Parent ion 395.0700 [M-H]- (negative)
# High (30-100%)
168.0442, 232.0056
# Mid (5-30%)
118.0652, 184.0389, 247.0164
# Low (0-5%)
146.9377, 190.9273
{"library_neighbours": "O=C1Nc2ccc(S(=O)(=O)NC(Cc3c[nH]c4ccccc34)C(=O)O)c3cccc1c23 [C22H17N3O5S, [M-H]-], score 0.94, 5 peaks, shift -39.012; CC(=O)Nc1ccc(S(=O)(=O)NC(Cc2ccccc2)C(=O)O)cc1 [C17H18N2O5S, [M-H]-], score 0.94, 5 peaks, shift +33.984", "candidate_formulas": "C20H16N2O5S (-1.8 ppm), C13H23Cl2FO8 (+4.7 ppm), C15H20Cl2F2N4S (+4.8 ppm); 113 CHNOPSFCl formulas within 5 ppm", "formula": "C20H16N2O5S", "rdbe": "14", "groups": "carboxylic acid; lactam; sulfonamide; benzene ring", "smiles": "O=C1Nc2ccc(S(=O)(=O)NC(Cc3ccccc3)C(=O)O)c3cccc1c23", "instrument": "Orbitrap ID-X", "collision_energy": "NCE 30%"}
